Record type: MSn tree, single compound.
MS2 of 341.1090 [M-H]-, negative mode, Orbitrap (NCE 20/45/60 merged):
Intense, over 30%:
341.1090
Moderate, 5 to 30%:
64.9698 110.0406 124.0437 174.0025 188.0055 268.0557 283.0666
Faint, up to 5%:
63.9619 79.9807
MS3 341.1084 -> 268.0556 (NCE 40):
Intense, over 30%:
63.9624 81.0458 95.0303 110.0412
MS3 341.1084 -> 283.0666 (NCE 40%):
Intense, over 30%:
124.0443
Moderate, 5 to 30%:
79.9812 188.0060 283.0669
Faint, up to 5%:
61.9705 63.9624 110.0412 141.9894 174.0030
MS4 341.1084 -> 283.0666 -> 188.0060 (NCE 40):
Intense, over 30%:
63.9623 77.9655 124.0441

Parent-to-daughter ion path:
C14H18FN4O3S- -(C3H7NO)-> C11H11FN3O2S-
C14H18FN4O3S- -(C3H6O)-> C11H12FN4O2S- -(C5H7N2)-> C6H5FN2O2S-
formula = C14H19FN4O3S
smiles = CC(CO)NS(=O)(=O)c1cc(F)ccc1NCc1ccn(C)n1
